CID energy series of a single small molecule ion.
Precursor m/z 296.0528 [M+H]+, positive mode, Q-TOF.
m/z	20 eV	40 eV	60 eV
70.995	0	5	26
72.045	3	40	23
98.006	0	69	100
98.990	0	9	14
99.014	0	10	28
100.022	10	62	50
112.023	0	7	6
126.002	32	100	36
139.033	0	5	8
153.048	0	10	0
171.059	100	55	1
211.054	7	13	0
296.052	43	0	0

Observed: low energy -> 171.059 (C7H11N2OS+) base peak; high energy -> 98.006 (C4H4NS+) base peak.
Which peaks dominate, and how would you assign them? 211.054 C9H11N2O2S+; 171.059 C7H11N2OS+; 153.048 C7H9N2S+; 126.002 C5H4NOS+; 100.022 C4H6NS+; 99.014 C4H5NS+; 98.990 C4H3OS+; 98.006 C4H4NS+
What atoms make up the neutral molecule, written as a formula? C12H13N3O2S2
Structure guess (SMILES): O=C(Cc1cncs1)N1CCOC(c2nccs2)C1
